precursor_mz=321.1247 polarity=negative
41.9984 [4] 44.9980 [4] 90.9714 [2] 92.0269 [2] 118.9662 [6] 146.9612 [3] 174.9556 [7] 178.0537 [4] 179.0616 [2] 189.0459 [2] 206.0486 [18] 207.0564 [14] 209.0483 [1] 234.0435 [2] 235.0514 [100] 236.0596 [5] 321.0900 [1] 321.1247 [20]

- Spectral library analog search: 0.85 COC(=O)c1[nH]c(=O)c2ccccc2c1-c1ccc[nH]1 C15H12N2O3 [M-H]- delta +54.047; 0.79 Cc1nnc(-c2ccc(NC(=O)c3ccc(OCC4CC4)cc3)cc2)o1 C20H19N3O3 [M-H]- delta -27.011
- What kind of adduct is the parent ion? [M-H]-
- Which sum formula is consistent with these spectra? C19H18N2O3
- Calculated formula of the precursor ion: C19H17N2O3-
- Identify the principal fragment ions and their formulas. 236.0596 C14H8N2O2-; 235.0514 C14H7N2O2-; 207.0564 C13H7N2O-; 41.9984 CNO-
- functional_groups: amide, nitrile, benzene ring
- What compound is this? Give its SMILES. C1CCC(COc2ccc(C(=O)Nc3ccccc3C#N)cc2)O1
- Which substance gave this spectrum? N-(2-cyanophenyl)-4-(tetrahydro-2-furanylmethoxy)benzamide
- MS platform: Orbitrap ID-X, MSn scans merged into one pseudo-MS2
- Energy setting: merged NCE 20/40/45/60
